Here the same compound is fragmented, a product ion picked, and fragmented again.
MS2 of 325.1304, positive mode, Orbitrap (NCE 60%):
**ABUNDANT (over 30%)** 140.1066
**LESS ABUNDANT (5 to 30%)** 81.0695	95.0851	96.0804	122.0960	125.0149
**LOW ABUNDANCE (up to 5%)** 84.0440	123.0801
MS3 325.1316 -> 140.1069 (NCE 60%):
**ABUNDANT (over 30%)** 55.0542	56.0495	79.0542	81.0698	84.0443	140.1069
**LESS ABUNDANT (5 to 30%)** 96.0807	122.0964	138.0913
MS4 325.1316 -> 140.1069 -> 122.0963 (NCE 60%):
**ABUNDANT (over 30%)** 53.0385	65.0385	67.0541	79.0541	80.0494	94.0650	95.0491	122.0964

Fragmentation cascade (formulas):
C16H22ClN2O3+ -(C8H8ClNO2)-> C8H14NO+ -(H2O)-> C8H12N+
Adduct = [M+H]+
Formula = C16H21ClN2O3
Smiles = O=C(O)CCC1CCCCN1C(=O)NCc1cccc(Cl)c1
Name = 3-(1-{[(3-chlorophenyl)methyl]carbamoyl}piperidin-2-yl)propanoic acid
